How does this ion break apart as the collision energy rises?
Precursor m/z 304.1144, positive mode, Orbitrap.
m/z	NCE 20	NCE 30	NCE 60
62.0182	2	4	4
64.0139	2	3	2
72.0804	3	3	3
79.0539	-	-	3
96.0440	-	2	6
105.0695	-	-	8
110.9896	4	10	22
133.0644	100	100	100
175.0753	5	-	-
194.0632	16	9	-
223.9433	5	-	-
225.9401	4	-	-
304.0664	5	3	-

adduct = [M+H]+
formula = C17H15F2NO2
smiles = O=C(CCc1ccc2c(c1)CCO2)Nc1cc(F)ccc1F
